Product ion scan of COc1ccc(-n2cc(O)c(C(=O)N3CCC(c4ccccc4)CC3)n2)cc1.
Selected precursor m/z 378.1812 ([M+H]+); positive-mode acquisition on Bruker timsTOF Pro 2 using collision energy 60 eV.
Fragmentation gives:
mass,Relative,ion
134.061,100,
217.062,32,C11H9N2O3+
162.128,27,C11H16N+
107.049,26,C7H7O+
77.039,17,C6H5+
92.026,7,C4H2N3+
84.081,6,C5H10N+
119.037,4,
Collision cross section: 199.9
